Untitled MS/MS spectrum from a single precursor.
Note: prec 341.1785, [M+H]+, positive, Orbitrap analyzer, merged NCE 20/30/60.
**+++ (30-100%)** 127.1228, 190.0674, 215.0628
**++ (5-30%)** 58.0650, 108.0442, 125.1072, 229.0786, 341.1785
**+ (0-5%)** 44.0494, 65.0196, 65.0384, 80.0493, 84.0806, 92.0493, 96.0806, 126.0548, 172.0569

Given [M+H]+, one obtains M = 341.1785 - 1.0073 = 340.1712 Da.
formula_candidates=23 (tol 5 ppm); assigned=C16H22F2N4O2; error=+0.4 ppm; rdbe=7
Candidate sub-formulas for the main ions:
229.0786 C10H11F2N2O2+, loss of C6H12N2
215.0628 C9H9F2N2O2+, loss of C7H14N2
172.0569 C8H8F2NO+, loss of C8H15N3O
127.1228 C7H15N2+, loss of C9H8F2N2O2
125.1072 C7H13N2+, loss of C9H10F2N2O2
108.0442 C6H6NO+, loss of C10H17F2N3O
58.0650 C3H8N+, loss of C13H15F2N3O2
44.0494 C2H6N+, loss of C14H17F2N3O2
Structural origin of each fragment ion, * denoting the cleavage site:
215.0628 *C(=O)NCc1cc(OCC(F)F)ccn1
172.0569 *Cc1cc(OCC(F)F)ccn1
127.1228 *N1CC2CN(C)CC2C1
125.1072 *N1CC2CN(C)CC2C1
The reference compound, CN1CC2CN(C(=O)NCc3cc(OCC(F)F)ccn3)CC2C1, has the formula C16H22F2N4O2.
